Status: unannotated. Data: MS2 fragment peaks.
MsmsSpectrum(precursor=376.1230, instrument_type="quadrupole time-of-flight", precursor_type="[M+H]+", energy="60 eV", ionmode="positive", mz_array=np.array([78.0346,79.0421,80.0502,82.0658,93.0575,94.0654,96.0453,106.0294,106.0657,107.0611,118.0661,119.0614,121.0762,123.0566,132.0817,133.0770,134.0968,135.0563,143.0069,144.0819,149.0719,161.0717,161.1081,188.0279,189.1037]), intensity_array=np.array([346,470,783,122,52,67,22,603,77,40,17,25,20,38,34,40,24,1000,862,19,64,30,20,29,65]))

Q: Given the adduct [M+H]+, what is the neutral mass? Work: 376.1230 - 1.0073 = 375.1157 Da.
Within 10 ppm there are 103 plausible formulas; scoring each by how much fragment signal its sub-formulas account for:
C14H16F3N5O4 +0.8 ppm, 100%
C19H19ClFN3O2 +2.0 ppm, 100%
C11H17F4N5O5 -2.3 ppm, 100%
Fragment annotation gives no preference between C19H19ClFN3O2 and C14H16F3N5O4; C19H19ClFN3O2 is the formula (+2.0 ppm, RDBE 11).
Annotated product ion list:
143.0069 C7H5ClF+, loss of C12H15N3O2
94.0654 C6H8N+, loss of C13H12ClFN2O2
93.0575 C6H7N+, loss of C13H13ClFN2O2
82.0658 C5H8N+, loss of C14H12ClFN2O2
79.0421 C5H5N+, loss of C14H15ClFN2O2
Structural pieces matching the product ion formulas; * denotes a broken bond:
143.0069 *Cc1c(F)cccc1Cl
82.0658 *C1CCN(*)CC1
79.0421 *c1ccncc1
ID: O=C(Cc1c(F)cccc1Cl)NC1CCN(C(=O)c2ccncc2)CC1  FORMULA: C19H19ClFN3O2
